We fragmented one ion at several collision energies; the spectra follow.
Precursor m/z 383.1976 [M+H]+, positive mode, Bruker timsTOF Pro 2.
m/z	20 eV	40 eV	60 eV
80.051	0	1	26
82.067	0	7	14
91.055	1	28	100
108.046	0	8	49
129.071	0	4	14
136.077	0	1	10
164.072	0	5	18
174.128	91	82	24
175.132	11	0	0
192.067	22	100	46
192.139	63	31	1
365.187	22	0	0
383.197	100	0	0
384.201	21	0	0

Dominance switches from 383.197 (C22H27N2O4+) to 91.055 (C7H7+) across the collision energy range.
formula	C22H26N2O4
smiles	CCC(=O)Nc1ccc(O)c(C(=O)N2CCCC(CO)(c3ccccc3)C2)c1
